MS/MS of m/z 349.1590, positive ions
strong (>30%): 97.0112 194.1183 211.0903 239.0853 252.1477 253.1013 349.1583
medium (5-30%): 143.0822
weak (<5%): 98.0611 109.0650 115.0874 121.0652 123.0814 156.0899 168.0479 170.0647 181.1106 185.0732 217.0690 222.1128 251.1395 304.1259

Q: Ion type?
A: [M+H]+
Q: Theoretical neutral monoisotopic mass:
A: 348.1508
Q: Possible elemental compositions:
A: C13H19F3N6O2 (-1.2 ppm), C18H24N2O3S (+2.8 ppm), C16H21FN6S (-4.4 ppm), C13H24F4N2O2S (+6.5 ppm), C14H28Cl2F2N2O (-8.5 ppm); 66 CHNOPSFCl formulas within 10 ppm
Q: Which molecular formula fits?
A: C18H24N2O3S
Q: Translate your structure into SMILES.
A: CCc1ccc(C2COCCN2CC(=O)N(C)Cc2cccs2)o1
Q: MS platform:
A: Bruker timsTOF Pro 2
Q: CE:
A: 20 eV
